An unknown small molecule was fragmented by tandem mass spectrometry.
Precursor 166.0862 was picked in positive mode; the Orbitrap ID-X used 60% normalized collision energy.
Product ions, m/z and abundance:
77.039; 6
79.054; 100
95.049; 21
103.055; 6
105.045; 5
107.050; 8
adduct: [M+H]+
formula: C9H11NO2
smiles: c1ccccc1C(N)CC(=O)O
